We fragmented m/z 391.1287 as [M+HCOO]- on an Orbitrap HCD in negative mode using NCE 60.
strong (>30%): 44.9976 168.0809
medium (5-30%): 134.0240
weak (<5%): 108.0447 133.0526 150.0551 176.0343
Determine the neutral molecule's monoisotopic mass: 346.1317. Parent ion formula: C22H19N2O5-. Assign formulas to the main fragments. 168.0809 C12H10N-; 150.0551 C8H8NO2-; 134.0240 C7H4NO2-; 133.0526 C8H7NO-; 44.9976 CHO2-. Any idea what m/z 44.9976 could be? CHO2-. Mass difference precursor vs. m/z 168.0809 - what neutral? C10H9NO5. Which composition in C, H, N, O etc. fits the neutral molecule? C21H18N2O3. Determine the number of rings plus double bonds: 14. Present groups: amide, carbamate, benzene ring. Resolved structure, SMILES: c1ccc(OC(=O)N(c2ccccc2)c2ccccc2)cc1NC(C)=O.
